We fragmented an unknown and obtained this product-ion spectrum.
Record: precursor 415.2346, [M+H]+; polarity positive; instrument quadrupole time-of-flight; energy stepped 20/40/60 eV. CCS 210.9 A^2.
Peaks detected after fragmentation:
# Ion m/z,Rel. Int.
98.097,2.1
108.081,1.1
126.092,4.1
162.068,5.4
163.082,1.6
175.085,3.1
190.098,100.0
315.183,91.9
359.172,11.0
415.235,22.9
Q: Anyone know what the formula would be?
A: C22H30N4O4
Q: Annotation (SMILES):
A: C1CCc2c(-c3noc(C4CCN(C(=O)OC(C)(C)C)C(C)C4)n3)c(=O)cc(C)n21
